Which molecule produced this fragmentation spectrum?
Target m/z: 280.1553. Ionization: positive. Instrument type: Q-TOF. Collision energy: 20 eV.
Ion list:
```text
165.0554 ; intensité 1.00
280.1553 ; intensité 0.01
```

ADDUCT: [M+H]+
FRAGMENTS: 165.0554 C9H9O3+
FORMULA: C15H21NO4
SMILES: COc1cc(CN2CC(C)OC(C)C2)cc2c1OCO2
